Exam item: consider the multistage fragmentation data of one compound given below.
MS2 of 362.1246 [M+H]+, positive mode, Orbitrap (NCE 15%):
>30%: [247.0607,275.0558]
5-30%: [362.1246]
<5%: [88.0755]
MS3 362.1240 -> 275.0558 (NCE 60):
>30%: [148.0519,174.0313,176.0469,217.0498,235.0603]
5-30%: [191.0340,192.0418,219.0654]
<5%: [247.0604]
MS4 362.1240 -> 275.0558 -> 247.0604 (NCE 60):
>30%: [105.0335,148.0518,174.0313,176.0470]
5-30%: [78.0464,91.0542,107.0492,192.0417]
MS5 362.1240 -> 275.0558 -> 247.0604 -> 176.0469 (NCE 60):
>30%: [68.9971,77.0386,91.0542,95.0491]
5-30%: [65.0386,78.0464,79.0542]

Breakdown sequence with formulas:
C18H20NO7+ -(C4H9NO)-> C14H11O6+ -(CO)-> C13H11O5+ -(C3H3O2)-> C10H8O3+
formula: C18H19NO7
smiles: COc1cc2c(C)c(CC(=O)N3CCOCC3)c(=O)oc2c(C=O)c1O
